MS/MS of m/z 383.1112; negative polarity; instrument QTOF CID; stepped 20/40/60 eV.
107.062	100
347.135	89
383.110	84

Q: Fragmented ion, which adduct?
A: [M+Cl]-
Q: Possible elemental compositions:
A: C17H21FN4OS (-0.6 ppm), C18H27Cl2FO (-1.4 ppm), C13H23F3O7 (+6.4 ppm), C19H24O4S (+6.5 ppm), C12H19ClF2N8 (+8.2 ppm); 70 CHNOPSFCl formulas within 10 ppm
Q: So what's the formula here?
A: C17H21FN4OS
Q: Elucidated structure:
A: Cc1ccncc1NC(=O)NCC1CC(F)CN1Cc1cccs1
Q: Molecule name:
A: 3-{[(2S,4S)-4-fluoro-1-[(thiophen-2-yl)methyl]pyrrolidin-2-yl]methyl}-1-(4-methylpyridin-3-yl)urea
